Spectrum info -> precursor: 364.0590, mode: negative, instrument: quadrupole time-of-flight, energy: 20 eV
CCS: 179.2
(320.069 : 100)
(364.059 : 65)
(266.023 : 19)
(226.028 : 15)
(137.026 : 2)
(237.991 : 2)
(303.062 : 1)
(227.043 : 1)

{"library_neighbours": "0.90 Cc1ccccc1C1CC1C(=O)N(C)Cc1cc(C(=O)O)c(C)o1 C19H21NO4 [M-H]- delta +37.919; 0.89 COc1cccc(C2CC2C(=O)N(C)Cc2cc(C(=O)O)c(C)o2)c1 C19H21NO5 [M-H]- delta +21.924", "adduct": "[M-H]-", "neutral_mass": "365.0666", "formula": "C17H16ClNO6", "groups": "carboxylic acid; amide; benzene ring; furan; aryl chloride", "smiles": "Cc1oc(CN(C)C(=O)c2cc(Cl)c3c(c2)OCCO3)cc1C(=O)O"}
